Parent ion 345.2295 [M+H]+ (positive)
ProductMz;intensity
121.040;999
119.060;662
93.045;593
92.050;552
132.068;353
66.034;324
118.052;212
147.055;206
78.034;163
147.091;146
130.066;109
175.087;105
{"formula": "C19H28N4O2", "precursor_ion": "C19H29N4O2+", "fragments": "132.068 C8H8N2+; 121.040 C6H5N2O+; 119.060 C7H7N2+; 93.045 C5H5N2+; 92.050 C6H6N+", "name": "(3S)-1-[2-(cyclobutylamino)pyridine-4-carbonyl]-N-(propan-2-yl)piperidine-3-carboxamide", "smiles": "CC(C)NC(=O)C1CCCN(C(=O)c2ccnc(NC3CCC3)c2)C1", "instrument": "Bruker timsTOF Pro 2", "collision_energy": "60 eV", "ccs": "190.6"}
